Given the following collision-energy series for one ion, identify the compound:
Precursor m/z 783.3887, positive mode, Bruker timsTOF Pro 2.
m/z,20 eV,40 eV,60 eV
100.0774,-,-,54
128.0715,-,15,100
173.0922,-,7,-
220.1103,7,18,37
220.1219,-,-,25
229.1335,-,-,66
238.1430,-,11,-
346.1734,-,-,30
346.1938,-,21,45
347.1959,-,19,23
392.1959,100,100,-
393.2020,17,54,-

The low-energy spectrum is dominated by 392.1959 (C23H26N3O3+), the high-energy spectrum by 128.0715 (C6H10NO2+).
1. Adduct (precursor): [2M+H]+
2. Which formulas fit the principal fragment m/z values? 392.1959 C23H26N3O3+, 346.1938 C22H24N3O+, 229.1335 C14H17N2O+, 220.1103 C16H14N+, 128.0715 C6H10NO2+, 100.0774 C5H10NO+
3. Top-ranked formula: C23H25N3O3
4. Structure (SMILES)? C1CCN(CC(=O)NCC(c2ccccc2)c2c[nH]c3ccccc23)C1C(=O)O
